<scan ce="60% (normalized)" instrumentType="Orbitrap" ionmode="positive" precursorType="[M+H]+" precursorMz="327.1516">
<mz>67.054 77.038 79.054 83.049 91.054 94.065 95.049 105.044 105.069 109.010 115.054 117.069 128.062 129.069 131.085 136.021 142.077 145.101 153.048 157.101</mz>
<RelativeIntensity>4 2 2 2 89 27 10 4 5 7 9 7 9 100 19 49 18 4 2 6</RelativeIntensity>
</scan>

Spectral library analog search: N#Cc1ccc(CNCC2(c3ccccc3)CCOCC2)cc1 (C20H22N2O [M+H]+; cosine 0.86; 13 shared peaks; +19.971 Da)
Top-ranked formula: C19H22N2OS
Rings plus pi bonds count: 10
Give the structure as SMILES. S=C(NCC1(c2ccccc2)CCOCC1)Nc1ccccc1
What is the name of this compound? 1-phenyl-3-[(4-phenyloxan-4-yl)methyl]thiourea
